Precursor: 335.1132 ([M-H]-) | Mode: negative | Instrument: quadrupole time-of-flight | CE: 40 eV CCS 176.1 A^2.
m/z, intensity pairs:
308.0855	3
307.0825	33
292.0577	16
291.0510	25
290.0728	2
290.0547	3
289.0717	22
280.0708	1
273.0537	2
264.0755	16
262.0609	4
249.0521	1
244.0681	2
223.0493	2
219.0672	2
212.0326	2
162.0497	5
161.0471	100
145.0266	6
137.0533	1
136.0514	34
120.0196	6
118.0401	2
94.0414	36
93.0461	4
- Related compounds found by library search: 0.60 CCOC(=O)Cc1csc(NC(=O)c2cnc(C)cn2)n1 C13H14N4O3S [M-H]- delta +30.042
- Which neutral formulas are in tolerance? C16H15F3N4O (+2.0 ppm), C12H20F4O6 (+2.6 ppm), C9H21FN2O10 (+7.3 ppm), C14H25Cl2F3O (-8.9 ppm); 67 CHNOPSFCl formulas within 10 ppm
- Elemental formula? C16H15F3N4O
- Fragmentation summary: 307.0825 C14H10F3N4O-; 292.0577 C13H7F3N4O-; 291.0510 C13H6F3N4O-; 289.0717 C14H8F3N4-; 264.0755 C13H9F3N3-; 161.0471 C7H5N4O-; 145.0266 C7H4F3-; 94.0414 C4H4N3-
- From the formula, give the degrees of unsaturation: 10
- Compound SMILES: C1CCC1(NC(=O)c1cncnc1N)c1cccc(C(F)(F)F)c1
